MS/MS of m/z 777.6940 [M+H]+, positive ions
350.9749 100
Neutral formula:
C15H11I4NO4
Superclass/class:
Carboxylic acids and derivatives / Amino acids, peptides, and analogues
Molecular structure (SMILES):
NC(Cc1cc(I)c(Oc2cc(I)c(O)c(I)c2)c(I)c1)C(=O)O
Proposed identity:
L-thyroxine
Instrument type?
Orbitrap ID-X
CE:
NCE 30%
